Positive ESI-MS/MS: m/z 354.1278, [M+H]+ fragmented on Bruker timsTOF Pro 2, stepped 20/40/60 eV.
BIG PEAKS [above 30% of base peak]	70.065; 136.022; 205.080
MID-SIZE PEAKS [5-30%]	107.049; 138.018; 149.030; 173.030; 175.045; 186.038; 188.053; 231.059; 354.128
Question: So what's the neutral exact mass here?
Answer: 353.1198
Question: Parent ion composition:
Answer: C19H20N3O2S+
Question: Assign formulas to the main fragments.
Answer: 231.059 C12H11N2OS+; 205.080 C11H13N2S+; 188.053 C11H10NS+; 186.038 C11H8NS+; 175.045 C10H9NS+; 173.030 C10H7NS+; 136.022 C7H6NS+; 70.065 C4H8N+
Question: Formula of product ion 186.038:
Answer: C11H8NS+
Question: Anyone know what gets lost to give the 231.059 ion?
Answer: C7H9NO
Question: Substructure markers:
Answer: 70.065 = pyrrolinium (proline/pyrrolidine immonium)
Question: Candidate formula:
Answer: C19H19N3O2S
Question: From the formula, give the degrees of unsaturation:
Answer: 12
Question: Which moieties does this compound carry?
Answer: phenol; urea; benzene ring; pyrrolidine; thiazole
Question: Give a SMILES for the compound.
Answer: N(Cc1cccc(O)c1)C(=O)N1CCCC1c1nc2ccccc2s1
Question: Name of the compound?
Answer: 2-(1,3-benzothiazol-2-yl)-N-[(3-hydroxyphenyl)methyl]pyrrolidine-1-carboxamide
